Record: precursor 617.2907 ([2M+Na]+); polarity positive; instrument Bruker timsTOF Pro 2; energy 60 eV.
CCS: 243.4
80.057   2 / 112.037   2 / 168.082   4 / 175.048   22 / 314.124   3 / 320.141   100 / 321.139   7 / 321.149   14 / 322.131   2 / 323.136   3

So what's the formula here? C14H23N3O2S. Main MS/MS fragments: 320.141 C14H23N3NaO2S+; 175.048 C7H8N2NaO2+; 168.082 C7H15NNaS+. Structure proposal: Cc1nc(CNC(=O)N2CCSC(C(C)C)C2)oc1C.
